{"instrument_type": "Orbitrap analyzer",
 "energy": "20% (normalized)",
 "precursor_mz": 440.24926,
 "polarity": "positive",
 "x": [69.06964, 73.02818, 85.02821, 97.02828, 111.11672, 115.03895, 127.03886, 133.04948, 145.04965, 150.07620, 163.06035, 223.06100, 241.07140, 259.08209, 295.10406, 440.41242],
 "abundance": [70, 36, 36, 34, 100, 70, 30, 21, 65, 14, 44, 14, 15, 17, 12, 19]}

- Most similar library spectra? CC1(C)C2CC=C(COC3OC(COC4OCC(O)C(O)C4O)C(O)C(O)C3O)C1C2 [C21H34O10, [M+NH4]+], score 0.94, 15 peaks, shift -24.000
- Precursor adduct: [M+NH4]+
- Formula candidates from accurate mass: C19H34O10 (+0.6 ppm), C19H36FN2O3PS (-3.3 ppm), C12H31FN6O9 (+4.2 ppm), C18H30ClF3N6 (-4.3 ppm); 54 CHNOPSFCl formulas within 5 ppm
- What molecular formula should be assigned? C19H34O10
- Index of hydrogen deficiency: 3
- Biosynthetic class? Fatty acids > Fatty acyl glycosides > Fatty acyl glycosides of mono- and disaccharides
- Structure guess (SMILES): C=CC(CCCCC)OC1OC(COC2OCC(O)C(O)C2O)C(O)C(O)C1O
- Which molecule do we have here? 1-Octen-3-yl primeveroside
- From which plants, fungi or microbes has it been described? Sedum sarmentosum, Trifolium subterraneum, Trifolium resupinatum and 2 more
